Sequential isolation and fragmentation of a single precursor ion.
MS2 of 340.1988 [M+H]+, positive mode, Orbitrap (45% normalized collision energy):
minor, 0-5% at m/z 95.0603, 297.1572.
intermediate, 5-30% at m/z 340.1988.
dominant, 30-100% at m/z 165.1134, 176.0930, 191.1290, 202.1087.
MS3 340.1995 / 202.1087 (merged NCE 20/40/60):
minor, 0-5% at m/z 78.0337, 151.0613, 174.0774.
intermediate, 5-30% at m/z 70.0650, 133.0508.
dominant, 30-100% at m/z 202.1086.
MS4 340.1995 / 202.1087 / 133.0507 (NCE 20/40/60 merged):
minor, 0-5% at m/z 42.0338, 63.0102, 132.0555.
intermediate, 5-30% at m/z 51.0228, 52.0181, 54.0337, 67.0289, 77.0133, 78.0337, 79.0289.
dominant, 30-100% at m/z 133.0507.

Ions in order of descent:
C16H22N9+, minus C6H10N4 gives C10H12N5+, minus C4H7N gives C6H5N4+
{"formula": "C16H21N9", "smiles": "CN(C)c1cc(N2CCN(c3ncnc4c3cnn4C)CC2)ncn1"}
